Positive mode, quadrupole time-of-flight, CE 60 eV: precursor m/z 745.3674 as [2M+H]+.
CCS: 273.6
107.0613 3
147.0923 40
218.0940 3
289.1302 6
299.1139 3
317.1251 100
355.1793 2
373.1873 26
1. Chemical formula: C19H24N4O4
2. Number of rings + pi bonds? 10
3. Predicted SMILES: CC(C)(C)OCc1cc(C(=O)NC2CCCN(c3cccnc3)C2=O)no1
